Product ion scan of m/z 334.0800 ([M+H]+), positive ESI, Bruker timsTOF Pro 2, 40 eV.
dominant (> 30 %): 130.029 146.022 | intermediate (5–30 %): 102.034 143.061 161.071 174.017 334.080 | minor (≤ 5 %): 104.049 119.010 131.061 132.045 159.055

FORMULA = C16H10F3N3O2
GROUPS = amide, benzene ring, aryl fluoride
SMILES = Cn1nc(C(=O)Nc2ccc(F)c(F)c2F)c2ccccc2c1=O
